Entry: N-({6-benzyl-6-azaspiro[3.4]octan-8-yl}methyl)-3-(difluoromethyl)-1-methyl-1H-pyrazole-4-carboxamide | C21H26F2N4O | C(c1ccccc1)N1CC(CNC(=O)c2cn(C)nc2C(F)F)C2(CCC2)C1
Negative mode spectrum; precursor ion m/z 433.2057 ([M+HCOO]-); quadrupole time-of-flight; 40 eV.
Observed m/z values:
Mz:91.031, ab:16 / Mz:111.036, ab:6, label:C5H4FN2- / Mz:131.042, ab:100, label:C5H5F2N2-
Mz:387.201, ab:30, label:C21H25F2N4O-
Ion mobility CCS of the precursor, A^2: 209.2
